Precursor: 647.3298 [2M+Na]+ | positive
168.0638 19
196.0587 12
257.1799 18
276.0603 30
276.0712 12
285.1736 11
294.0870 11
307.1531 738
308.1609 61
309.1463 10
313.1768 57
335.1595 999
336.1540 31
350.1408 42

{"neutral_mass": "312.1699", "formula": "C16H20N6O", "smiles": "CC(C)(C)c1nnnn1CC(=O)N(CCC#N)c1ccccc1", "instrument": "Bruker timsTOF Pro 2", "collision_energy": "stepped 20/40/60 eV", "ccs": "252.6"}
